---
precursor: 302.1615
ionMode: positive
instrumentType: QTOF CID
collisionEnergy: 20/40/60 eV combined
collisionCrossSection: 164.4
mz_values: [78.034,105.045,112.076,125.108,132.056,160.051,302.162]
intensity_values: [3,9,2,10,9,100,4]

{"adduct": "[M+H]+", "formula": "C15H19N5O2", "smiles": "Cc1ccn2ncc(C(=O)N(C)CCN3CCCC3=O)c2n1"}
